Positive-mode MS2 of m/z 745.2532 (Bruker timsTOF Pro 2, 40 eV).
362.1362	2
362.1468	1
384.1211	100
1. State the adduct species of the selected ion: [2M+Na]+
2. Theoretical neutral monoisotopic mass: 361.1314
3. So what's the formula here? C22H19NO4
